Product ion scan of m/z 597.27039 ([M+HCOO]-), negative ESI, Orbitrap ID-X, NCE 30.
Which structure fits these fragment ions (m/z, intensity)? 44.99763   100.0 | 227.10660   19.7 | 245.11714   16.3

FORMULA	C32H40O8
NP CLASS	Terpenoids; Sesquiterpenoids
SMILES	C=C1C(=O)OC2C1CCC(C)(O)C13C=CC(C)(C21)C1(C3)C(=O)OC2C3C(C)=CCC3C(C)(O)CC(OC(C)=O)C21
NAME	Handelin
MAIN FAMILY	Asteraceae
